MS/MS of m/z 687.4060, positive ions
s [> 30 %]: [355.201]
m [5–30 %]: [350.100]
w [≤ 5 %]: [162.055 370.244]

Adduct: [2M+Na]+
Formula: C19H28N2O3
Smiles: N(C(=O)N1CC(C)OC2(CCC2)C1)C(COC)Cc1ccccc1
Instrument: Bruker timsTOF Pro 2
Collision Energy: 60 eV
Ccs: 265.4
